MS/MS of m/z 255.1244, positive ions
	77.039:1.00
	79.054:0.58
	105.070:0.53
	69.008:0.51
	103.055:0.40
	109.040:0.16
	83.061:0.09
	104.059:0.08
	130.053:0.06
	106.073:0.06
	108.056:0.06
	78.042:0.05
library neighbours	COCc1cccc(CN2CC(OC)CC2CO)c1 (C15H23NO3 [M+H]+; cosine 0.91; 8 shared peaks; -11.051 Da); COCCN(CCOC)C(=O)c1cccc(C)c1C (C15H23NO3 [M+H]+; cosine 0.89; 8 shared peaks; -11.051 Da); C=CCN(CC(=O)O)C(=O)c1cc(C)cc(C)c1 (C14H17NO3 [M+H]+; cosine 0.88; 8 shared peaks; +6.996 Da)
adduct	[M+H]+
formula	C14H14N4O
diagnostic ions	77.039 = phenyl
smiles	Cc1ccc(Cc2noc(-c3ccnn3C)n2)cc1
instrument	Bruker timsTOF Pro 2
collision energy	60 eV
ccs	166.9
